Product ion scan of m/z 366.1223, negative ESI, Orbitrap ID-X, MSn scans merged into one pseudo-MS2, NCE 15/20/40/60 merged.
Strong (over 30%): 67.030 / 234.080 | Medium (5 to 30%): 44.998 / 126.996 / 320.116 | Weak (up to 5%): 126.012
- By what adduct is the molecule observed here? [M+HCOO]-
- Formula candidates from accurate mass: C16H20ClN3O2 (-1.0 ppm), C12H18F3N5S (+1.9 ppm), C12H21FN3O4P (-4.0 ppm); 21 CHNOPSFCl formulas within 5 ppm
- Assigned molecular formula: C16H20ClN3O2
- Annotated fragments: 320.116 C16H19ClN3O2-; 126.996 C6H4ClO-; 67.030 C3H3N2-
- Which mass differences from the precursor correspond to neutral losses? CH2O2 (formic acid from the adduct) to 320.116
- Unsaturation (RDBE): 8
- Record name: 2-(4-chlorophenoxy)-N-[3-(1H-imidazol-1-yl)propyl]-2-methylpropanamide
- Can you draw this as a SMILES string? n1ccn(CCCNC(=O)C(C)(C)Oc2ccc(Cl)cc2)c1
